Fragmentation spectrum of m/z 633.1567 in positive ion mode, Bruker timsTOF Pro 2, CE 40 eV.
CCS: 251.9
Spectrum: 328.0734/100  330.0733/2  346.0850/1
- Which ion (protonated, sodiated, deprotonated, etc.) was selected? [2M+Na]+
- Which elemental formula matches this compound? C14H15N3O3S
- RDB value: 9
